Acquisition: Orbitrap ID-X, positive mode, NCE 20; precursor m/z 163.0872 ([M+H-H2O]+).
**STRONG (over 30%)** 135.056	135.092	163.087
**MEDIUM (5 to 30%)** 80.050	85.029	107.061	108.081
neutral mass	180.0899
formula	C9H12N2O2
precursor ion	C9H11N2O+
smiles	CCn1cc(C(=O)O)c(C2CC2)n1
